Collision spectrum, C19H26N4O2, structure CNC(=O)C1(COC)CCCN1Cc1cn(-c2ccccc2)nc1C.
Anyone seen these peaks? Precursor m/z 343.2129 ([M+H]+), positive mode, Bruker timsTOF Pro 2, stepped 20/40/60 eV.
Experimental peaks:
BIG PEAKS	171.092 [C11H11N2+]
MID-SIZE PEAKS	77.039 [C6H5+], 103.055, 130.066
SMALL PEAKS	156.069 [C10H8N2+]
CCS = 188.7
